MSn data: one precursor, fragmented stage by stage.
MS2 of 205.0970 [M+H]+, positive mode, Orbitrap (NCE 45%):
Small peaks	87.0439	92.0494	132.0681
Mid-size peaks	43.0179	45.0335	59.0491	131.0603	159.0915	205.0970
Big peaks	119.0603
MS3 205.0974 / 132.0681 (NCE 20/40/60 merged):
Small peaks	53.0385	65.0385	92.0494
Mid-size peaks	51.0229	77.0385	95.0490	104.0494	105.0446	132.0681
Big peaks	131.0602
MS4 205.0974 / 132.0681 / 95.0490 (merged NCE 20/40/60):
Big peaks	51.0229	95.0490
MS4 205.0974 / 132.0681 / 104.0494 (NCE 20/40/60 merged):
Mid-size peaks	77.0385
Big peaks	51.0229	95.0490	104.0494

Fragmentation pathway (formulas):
C11H13N2O2+, minus C3H5O2 gives C8H8N2+, minus CH2N gives C7H6N+
{"formula": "C11H12N2O2", "smiles": "c1ccc2c(c1)ncn2CC(C)C(=O)O"}
